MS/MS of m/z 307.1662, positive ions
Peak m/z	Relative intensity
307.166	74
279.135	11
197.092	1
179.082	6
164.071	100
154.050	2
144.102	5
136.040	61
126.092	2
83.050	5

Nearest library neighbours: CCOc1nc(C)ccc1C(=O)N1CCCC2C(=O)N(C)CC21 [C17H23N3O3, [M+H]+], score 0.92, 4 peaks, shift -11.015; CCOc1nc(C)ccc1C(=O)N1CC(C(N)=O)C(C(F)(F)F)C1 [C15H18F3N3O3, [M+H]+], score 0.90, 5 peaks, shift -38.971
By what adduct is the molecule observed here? [M+H]+
Candidate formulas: C16H22N2O4 (+3.2 ppm), C16H23ClN4 (-7.2 ppm), C7H21F3N8S (+8.9 ppm); 26 CHNOPSFCl formulas within 10 ppm
What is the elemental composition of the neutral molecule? C16H22N2O4
Peak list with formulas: 279.135 C14H19N2O4+, 179.082 C9H11N2O2+, 164.071 C9H10NO2+, 136.040 C7H6NO2+, 83.050 C5H7O+
Which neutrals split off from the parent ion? C2H4 (ethylene) to 279.135
2D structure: c1(C)ccc(C(=O)N2CCOCC23CCOC3)c(OCC)n1
Instrument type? Bruker timsTOF Pro 2
Energy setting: 20 eV
Collision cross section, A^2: 170.0
